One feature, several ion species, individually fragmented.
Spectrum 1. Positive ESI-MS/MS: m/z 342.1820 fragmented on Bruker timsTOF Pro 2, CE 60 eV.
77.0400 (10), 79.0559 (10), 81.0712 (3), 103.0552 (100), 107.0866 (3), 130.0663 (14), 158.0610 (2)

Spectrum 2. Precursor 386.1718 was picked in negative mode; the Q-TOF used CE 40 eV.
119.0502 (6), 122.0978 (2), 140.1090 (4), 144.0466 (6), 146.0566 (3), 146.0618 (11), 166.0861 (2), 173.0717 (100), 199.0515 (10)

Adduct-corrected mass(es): 341.1747 from 342.1820 as [M+H]+, 341.1736 from 386.1718 as [M+HCOO]-.
Deduce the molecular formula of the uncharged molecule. C19H23N3O3. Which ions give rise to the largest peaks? from the [M+H]+ precursor, 130.0663 C9H8N+; 103.0552 C8H7+; 79.0559 C6H7+; 77.0400 C6H5+. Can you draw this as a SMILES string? O=C(NCc1coc(-c2ccccc2)n1)NC1C2CCC(C2)C1CO.
